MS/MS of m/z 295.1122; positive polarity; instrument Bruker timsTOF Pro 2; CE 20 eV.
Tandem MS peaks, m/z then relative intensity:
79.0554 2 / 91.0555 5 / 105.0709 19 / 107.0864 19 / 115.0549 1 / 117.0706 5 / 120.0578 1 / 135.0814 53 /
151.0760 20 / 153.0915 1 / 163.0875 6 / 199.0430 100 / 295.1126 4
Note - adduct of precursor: [M+H]+. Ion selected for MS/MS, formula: C14H19N2O3S+. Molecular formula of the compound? C14H18N2O3S. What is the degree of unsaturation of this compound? 7. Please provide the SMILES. COc1ccc(S(=O)(=O)n2nc(C)cc2C)c(C)c1C.
